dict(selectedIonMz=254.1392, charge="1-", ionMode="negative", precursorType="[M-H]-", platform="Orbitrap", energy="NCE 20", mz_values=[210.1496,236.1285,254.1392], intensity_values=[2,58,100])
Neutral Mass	255.1471
Candidate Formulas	C8H22ClN5O2 (+1.1 ppm), C11H23F2NOS (-1.4 ppm), C7H22N5O3P (+1.8 ppm), C13H21NO4 (-2.3 ppm), C14H22FNS (+3.0 ppm)
Formula	C13H21NO4
Name	3-({[1-(hydroxymethyl)cyclopropyl]methyl}carbamoyl)cyclohexane-1-carboxylic acid
Smiles	O=C(O)C1CCCC(C(=O)NCC2(CO)CC2)C1
